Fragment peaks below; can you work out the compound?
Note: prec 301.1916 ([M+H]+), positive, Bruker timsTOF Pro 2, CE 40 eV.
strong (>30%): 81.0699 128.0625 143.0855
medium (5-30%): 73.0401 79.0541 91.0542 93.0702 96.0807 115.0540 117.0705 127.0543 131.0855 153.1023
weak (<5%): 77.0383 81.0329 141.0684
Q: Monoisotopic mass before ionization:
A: 300.1838
Q: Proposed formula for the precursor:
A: C18H25N2O2+
Q: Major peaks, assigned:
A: 153.1023 C8H13N2O+; 143.0855 C11H11+; 128.0625 C10H8+; 127.0543 C10H7+; 115.0540 C9H7+; 91.0542 C7H7+; 81.0699 C6H9+; 79.0541 C6H7+
Q: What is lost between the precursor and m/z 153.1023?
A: C10H12O
Q: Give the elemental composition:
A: C18H24N2O2
Q: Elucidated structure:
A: O=C(NCC1CCOC1c1ccccc1)NC1CC=CCC1
